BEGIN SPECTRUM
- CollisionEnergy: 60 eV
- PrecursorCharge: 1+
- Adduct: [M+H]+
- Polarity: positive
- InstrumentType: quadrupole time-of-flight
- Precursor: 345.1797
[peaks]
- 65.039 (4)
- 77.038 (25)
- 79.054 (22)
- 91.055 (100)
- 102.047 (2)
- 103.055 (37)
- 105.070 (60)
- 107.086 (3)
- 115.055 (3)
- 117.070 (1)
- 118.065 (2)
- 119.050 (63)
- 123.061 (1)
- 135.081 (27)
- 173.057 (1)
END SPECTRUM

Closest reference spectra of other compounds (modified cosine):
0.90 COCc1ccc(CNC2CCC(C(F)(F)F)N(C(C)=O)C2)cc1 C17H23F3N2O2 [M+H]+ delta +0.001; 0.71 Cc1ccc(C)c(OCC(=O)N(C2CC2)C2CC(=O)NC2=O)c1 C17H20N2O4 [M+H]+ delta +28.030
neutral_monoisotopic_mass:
344.1712
Formulas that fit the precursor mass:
C11H28N4O6S (-1.5 ppm), C17H23F3N2O2 (+3.7 ppm), C14H27F3N2O2S (-6.1 ppm); 47 CHNOPSFCl formulas within 10 ppm
What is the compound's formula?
C17H23F3N2O2
Product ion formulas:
135.081 C9H11O+, 119.050 C8H7O+, 107.086 C8H11+, 105.070 C8H9+, 103.055 C8H7+, 91.055 C7H7+, 79.054 C6H7+, 77.038 C6H5+
Annotated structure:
COCc1ccc(CN2CC(NC(C)=O)CCC2C(F)(F)F)cc1
